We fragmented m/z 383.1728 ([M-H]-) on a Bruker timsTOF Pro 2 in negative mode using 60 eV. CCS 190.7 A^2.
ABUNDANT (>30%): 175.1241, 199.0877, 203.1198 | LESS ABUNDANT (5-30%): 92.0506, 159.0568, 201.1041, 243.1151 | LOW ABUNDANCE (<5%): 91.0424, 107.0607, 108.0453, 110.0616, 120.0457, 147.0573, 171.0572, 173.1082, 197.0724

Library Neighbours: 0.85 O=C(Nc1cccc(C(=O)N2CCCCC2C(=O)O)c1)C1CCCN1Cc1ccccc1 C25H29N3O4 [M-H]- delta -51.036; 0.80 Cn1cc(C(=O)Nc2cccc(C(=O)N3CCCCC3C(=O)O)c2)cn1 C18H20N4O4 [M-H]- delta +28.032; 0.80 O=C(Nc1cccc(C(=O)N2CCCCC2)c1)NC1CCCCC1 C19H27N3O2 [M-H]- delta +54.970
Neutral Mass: 384.1798
Formula: C20H24N4O4
Fragments: 243.1151 C14H15N2O2-, 203.1198 C12H15N2O-, 201.1041 C12H13N2O-, 199.0877 C12H11N2O-, 175.1241 C11H15N2-, 159.0568 C9H7N2O-, 120.0457 C7H6NO-, 92.0506 C6H6N-
Rdbe: 11
Smiles: Cn1cc(CCC(=O)Nc2cccc(C(=O)N3CCCCC3C(=O)O)c2)cn1
